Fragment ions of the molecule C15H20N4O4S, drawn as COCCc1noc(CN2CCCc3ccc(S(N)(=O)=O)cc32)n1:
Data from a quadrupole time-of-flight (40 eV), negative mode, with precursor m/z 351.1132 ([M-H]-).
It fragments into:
MZ=79.9828 | I=10 | label=H2NO2S-,
MZ=132.0666 | I=4,
MZ=157.0756 | I=13,
MZ=159.0938 | I=28,
MZ=210.0443 | I=10 | label=C12H6N2O2-,
MZ=211.0516 | I=6 | label=C12H7N2O2-,
MZ=223.0529 | I=100,
MZ=223.0595 | I=16
Ion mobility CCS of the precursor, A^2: 181.5
